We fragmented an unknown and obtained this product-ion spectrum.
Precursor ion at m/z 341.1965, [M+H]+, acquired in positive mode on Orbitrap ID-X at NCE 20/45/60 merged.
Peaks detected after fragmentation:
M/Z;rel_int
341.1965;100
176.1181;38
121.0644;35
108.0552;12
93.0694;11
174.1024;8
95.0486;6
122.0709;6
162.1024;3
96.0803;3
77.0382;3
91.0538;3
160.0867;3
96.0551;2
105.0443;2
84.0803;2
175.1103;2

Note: [M+H]+ assumed; M = 341.1965 - 1.0073 = 340.1892 Da.
Within 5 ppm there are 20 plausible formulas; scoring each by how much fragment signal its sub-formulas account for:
C14H25ClN8 +0.4 ppm, 70%
C19H24N4O2 -2.1 ppm, 100%
C10H26FN8O2P -2.4 ppm, 56%
C12H21FN10O +2.5 ppm, 100%
C12H24N10S -4.1 ppm, 70%
Candidate C19H24N4O2 preferred (-2.1 ppm, RDBE 10); candidates such as C12H21FN10O achieve the same coverage only with more heteroatom kinds.
MS2 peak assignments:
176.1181 C10H14N3+, loss of C9H11NO2
174.1024 C10H12N3+, loss of C9H13NO2
162.1024 C9H12N3+, loss of C10H13NO2
122.0709 C6H8N3+, loss of C13H17NO2
121.0644 C8H9O+, loss of C11H16N4O
108.0552 C5H6N3+, loss of C14H19NO2
95.0486 C6H7O+, loss of C13H18N4O
93.0694 C7H9+, loss of C12H16N4O2
Substructures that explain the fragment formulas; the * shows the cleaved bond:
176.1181 *CC1CCN(c2cnccn2)CC1
174.1024 *CC1CCN(c2cnccn2)CC1
162.1024 *C1CCN(c2cnccn2)CC1
121.0644 *C(C)Oc1ccccc1
Output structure c1ccccc1OC(C)C(=O)NCC1CCN(c2cnccn2)CC1, formula C19H24N4O2.
